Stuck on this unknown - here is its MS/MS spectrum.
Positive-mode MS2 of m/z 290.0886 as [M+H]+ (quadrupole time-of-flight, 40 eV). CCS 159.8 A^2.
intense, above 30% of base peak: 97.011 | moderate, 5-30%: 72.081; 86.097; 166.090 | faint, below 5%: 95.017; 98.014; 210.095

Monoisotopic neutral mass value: 289.0806. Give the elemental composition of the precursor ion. C12H20NO3S2+. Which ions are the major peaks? 210.095 C11H16NOS+, 166.090 C6H16NO2S+, 97.011 C5H5S+, 95.017 C2H7O2S+, 86.097 C5H12N+, 72.081 C4H10N+. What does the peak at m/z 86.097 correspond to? C5H12N+. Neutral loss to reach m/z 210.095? CH4O2S. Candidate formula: C12H19NO3S2. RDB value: 4. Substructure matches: amide, thiophene. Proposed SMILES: CCN(C(=O)Cc1cccs1)C(C)CS(C)(=O)=O.
